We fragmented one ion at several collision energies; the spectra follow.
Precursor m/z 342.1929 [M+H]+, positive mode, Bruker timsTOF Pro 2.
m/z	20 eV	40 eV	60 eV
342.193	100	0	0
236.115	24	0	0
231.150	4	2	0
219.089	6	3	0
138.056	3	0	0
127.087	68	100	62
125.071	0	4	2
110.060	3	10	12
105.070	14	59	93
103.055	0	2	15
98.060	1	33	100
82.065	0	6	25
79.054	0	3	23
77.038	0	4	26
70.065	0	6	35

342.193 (C18H24N5O2+) rules the low-energy spectrum, and 98.060 (C5H8NO+) rules the high-energy one.
- Annotate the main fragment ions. 236.115 C10H14N5O2+, 127.087 C6H11N2O+, 110.060 C6H8NO+, 105.070 C8H9+, 103.055 C8H7+, 98.060 C5H8NO+, 82.065 C5H8N+, 79.054 C6H7+
- Chemical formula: C18H23N5O2
- Elucidated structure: Cc1cccc(Cn2[nH]ccc2=NC(=O)CN2CCC(C(N)=O)C2)c1
- Library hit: 1-[({2-[(3-methylphenyl)methyl]-2,3-dihydro-1H-pyrazol-3-ylidene}carbamoyl)methyl]pyrrolidine-3-carboxamide
